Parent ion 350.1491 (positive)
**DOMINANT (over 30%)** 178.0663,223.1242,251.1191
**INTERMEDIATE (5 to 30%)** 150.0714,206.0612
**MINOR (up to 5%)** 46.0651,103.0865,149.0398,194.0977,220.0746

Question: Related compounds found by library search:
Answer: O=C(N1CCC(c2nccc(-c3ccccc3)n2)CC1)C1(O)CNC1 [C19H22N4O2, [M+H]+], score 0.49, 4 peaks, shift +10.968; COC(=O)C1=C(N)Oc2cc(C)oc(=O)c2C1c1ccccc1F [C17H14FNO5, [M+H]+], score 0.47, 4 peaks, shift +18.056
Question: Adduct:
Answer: [M+H]+
Question: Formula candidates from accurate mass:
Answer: C8H19F4N9S (-0.6 ppm), C15H19F4N3O2 (+1.4 ppm), C20H19N3O3 (-2.3 ppm), C15H22F3N3OS (-5.0 ppm); 32 CHNOPSFCl formulas within 5 ppm
Question: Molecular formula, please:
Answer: C15H19F4N3O2
Question: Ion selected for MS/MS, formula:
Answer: C15H20F4N3O2+
Question: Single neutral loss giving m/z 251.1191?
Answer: C2H4F3N
Question: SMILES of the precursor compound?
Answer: CCNC(=O)CNC(=O)C(NCC(F)(F)F)c1ccc(F)cc1C
Question: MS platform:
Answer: Orbitrap ID-X
Question: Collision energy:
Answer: 20% (normalized)
